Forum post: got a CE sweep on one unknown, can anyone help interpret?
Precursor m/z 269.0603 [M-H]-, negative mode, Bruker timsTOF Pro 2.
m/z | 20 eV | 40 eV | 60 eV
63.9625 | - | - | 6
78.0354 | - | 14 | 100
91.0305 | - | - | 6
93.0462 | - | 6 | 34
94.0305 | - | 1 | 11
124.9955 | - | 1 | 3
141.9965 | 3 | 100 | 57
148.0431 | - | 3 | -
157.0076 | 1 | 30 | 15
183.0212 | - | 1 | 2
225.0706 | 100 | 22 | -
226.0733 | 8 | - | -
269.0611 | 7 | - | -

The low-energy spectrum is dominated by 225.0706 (C10H13N2O2S-), the high-energy spectrum by 78.0354 (C5H4N-).
Formula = C11H14N2O4S
Smiles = O=C(O)C1CCCN(S(=O)(=O)c2cccnc2)C1
